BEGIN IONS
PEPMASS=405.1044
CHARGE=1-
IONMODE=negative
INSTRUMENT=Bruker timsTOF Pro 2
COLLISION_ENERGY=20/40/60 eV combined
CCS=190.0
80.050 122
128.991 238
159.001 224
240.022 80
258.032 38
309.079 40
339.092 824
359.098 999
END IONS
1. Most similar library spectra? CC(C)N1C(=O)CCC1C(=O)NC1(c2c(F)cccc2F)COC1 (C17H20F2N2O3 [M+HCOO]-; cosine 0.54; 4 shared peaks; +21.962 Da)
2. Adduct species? [M+HCOO]-
3. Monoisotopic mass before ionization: 360.1052
4. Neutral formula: C16H19ClF2N2O3
5. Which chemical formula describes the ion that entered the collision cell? C17H20ClF2N2O5-
6. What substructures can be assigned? alcohol, urea, benzene ring, pyrrolidine, aryl fluoride, aryl chloride
7. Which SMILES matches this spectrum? O=C(NC1CCOC1c1ccc(Cl)c(F)c1)N1CCC(F)(CO)C1
8. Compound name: rac-N-[(2R,3S)-2-(4-chloro-3-fluorophenyl)oxolan-3-yl]-3-fluoro-3-(hydroxymethyl)pyrrolidine-1-carboxamide
